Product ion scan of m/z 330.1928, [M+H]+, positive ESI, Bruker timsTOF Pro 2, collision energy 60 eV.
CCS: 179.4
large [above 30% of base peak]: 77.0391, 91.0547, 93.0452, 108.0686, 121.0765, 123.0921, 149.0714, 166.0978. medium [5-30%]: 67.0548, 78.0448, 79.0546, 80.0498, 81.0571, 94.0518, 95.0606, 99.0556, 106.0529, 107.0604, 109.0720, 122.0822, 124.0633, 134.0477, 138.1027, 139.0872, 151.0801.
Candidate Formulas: C17H23N5O2 (+1.1 ppm), C12H24ClN9 (+3.7 ppm), C9H28ClN9S (-6.6 ppm); 27 CHNOPSFCl formulas within 10 ppm
Formula: C17H23N5O2
Smiles: CCc1cc(C(=O)NC2CCC(Cc3nnc(C)o3)C2)c(C)nn1
